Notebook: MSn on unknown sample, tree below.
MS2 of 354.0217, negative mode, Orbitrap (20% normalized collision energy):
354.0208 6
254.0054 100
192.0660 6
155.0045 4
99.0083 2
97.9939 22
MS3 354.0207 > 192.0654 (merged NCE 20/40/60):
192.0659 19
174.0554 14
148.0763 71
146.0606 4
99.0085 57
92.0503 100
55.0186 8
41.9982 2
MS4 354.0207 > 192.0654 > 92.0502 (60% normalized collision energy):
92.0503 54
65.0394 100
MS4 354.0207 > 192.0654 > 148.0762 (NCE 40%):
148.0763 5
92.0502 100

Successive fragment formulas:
C13H12N3O5S2- -(C3H2N2O2S2)-> C10H10NO3- -(C4H4O3)-> C6H6N-
C13H12N3O5S2- -(C3H2N2O2S2)-> C10H10NO3- -(CO2)-> C9H10NO-
adduct: [M-H]-
formula: C13H13N3O5S2
class: Benzenoids > Benzene and substituted derivatives > Benzenesulfonamides
name: succinylsulfathiazole
smiles: O=C(O)CCC(=O)Nc1ccc(S(=O)(=O)Nc2nccs2)cc1
